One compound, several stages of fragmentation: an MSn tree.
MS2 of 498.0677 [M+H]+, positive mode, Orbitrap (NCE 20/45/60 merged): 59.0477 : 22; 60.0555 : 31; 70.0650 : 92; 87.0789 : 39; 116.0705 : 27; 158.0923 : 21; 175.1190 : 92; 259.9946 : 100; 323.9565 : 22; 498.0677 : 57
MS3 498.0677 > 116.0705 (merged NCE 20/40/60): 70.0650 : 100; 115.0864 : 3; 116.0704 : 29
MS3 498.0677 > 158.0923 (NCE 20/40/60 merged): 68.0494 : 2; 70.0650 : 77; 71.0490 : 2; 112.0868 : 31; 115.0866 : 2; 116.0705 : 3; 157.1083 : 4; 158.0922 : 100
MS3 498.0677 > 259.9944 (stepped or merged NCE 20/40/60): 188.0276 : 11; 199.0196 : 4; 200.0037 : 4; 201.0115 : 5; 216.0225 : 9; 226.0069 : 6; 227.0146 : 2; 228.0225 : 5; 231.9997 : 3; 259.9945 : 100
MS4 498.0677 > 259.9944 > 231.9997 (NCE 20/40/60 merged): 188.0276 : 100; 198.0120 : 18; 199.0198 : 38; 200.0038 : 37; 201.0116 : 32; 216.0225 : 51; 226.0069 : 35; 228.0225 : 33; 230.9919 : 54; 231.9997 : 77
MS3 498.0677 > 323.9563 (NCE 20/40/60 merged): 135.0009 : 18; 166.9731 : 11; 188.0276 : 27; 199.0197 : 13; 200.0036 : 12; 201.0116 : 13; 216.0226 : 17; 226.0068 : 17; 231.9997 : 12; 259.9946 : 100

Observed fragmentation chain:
C17H20N7O5S3+ -(C12H10N6O3S3)-> C5H10NO2+
C17H20N7O5S3+ -(C11H8N4O3S3)-> C6H12N3O2+
C17H20N7O5S3+ -(C6H14N4O2)-> C11H6N3O3S3+
Question: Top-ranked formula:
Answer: C17H19N7O5S3
Question: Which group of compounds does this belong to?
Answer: Amino acids, peptides, and analogues
Question: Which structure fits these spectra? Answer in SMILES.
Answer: NC(N)=NCCCC(NC(=O)c1sccc1NS(=O)(=O)c1cccc2nsnc12)C(=O)O
